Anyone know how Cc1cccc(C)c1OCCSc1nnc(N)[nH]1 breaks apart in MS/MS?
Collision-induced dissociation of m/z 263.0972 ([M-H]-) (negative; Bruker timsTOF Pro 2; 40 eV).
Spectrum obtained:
141.0247 5
121.0698 18
121.0655 100
